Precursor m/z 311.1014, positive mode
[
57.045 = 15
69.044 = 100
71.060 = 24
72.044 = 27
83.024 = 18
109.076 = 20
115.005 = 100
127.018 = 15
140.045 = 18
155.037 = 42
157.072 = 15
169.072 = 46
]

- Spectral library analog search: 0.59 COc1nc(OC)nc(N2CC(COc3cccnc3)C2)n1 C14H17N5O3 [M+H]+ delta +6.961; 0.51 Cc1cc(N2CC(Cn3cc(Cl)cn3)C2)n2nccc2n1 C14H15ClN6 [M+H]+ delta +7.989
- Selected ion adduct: [M+H]+
- Formulas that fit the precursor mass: C10H11FN8O3 (+1.0 ppm), C12H15ClN6O2 (-1.2 ppm), C13H18F3O3P (-1.4 ppm), C17H17ClF2O (+1.7 ppm); 29 CHNOPSFCl formulas within 5 ppm
- What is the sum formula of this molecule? C12H15ClN6O2
- Can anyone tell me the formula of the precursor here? C12H16ClN6O2+
- Predicted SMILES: COc1nc(OC)nc(N2CC(Cn3cc(Cl)cn3)C2)n1
- Instrument: Orbitrap ID-X
- Energy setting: NCE 60
